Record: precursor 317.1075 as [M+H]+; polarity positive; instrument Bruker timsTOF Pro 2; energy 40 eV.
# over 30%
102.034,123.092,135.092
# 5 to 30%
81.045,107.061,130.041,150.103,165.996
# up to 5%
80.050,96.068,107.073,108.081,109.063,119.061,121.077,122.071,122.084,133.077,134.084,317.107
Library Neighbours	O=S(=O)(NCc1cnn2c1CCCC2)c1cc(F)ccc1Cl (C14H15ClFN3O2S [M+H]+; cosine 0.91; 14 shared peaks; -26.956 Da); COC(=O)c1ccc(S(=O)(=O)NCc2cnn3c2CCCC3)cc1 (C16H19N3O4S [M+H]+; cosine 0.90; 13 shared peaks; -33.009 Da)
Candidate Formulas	C10H19F2N2O5P (+0.8 ppm), C15H16N4O2S (+2.6 ppm), C11H16N4O7 (-5.3 ppm); 60 CHNOPSFCl formulas within 10 ppm
Formula	C15H16N4O2S
Smiles	N#Cc1cccc(S(=O)(=O)NCc2cnn3c2CCCC3)c1
Name	3-cyano-N-({4H,5H,6H,7H-pyrazolo[1,5-a]pyridin-3-yl}methyl)benzene-1-sulfonamide
